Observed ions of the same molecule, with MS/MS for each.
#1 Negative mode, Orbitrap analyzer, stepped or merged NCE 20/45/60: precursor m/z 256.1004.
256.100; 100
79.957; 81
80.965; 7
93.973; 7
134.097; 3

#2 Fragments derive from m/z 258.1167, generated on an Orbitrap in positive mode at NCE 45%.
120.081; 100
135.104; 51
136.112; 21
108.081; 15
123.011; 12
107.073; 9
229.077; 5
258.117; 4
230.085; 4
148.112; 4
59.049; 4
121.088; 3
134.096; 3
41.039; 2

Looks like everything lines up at 257.1077 from 256.1004 as [M-H]-; 257.1094 from 258.1167 as [M+H]+ neutral.
Q: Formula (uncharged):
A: C12H19NO3S
Q: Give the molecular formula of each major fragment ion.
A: from the [M-H]- precursor, 134.097 C9H12N-; 93.973 CH2O3S-; 80.965 HO3S-; 79.957 O3S-
Q: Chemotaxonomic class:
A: Benzenoids > Benzene and substituted derivatives > Toluenes
Q: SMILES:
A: CCN(CCCS(=O)(=O)O)c1cccc(C)c1
